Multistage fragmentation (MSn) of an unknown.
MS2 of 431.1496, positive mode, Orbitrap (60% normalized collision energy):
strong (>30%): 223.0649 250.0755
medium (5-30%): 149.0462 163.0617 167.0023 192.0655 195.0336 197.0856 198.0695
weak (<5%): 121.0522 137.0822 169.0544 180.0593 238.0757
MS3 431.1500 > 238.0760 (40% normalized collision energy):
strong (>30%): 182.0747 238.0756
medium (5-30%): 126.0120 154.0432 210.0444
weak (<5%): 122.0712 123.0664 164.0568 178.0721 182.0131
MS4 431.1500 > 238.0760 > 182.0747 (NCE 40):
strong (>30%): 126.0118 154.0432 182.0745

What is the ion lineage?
C19H23N6O4S+ -(C10H11NO3)-> C9H12N5OS+ -(CN2O)-> C8H12N3S+
adduct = [M+H]+
formula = C19H22N6O4S
smiles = n1c(N2CCSCC2)ccn2c(=O)n(CC(=O)Nc3ccc(OC)c(OC)c3)nc12
name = N-(3,4-DIMETHOXYPHENYL)-2-[3-OXO-7-(THIOMORPHOLIN-4-YL)-2H,3H-[1,2,4]TRIAZOLO[4,3-A]PYRIMIDIN-2-YL]ACETAMIDE
